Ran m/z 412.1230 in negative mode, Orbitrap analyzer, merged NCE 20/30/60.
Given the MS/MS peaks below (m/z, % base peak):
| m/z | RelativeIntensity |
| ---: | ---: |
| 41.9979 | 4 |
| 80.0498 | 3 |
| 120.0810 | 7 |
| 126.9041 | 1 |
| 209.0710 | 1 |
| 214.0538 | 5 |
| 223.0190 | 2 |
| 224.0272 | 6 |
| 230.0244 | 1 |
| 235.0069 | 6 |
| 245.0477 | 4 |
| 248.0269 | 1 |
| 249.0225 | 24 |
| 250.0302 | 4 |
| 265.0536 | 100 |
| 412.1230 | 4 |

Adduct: [M-H]-
Formula: C22H21ClFN3O2
Smiles: Cc1ccc(C)c(NC(=O)N2CCc3c(c(=O)c4ccc(Cl)c(F)c4n3C)C2)c1
